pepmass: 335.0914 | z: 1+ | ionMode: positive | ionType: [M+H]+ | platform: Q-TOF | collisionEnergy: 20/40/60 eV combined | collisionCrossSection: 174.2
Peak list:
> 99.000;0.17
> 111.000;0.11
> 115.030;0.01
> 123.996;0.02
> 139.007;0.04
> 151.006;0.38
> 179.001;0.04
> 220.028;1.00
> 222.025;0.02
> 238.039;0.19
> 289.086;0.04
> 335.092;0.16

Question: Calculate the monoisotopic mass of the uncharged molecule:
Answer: 334.0833
Question: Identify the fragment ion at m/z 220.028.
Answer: C10H7ClN3O+
Question: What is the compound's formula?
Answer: C15H15ClN4O3
Question: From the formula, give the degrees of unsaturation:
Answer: 10
Question: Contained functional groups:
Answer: carboxylic acid; amide; benzene ring; aryl chloride
Question: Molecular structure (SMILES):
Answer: Cc1nc(C(=O)N(CC(=O)O)C2CC2)nn1-c1ccccc1Cl
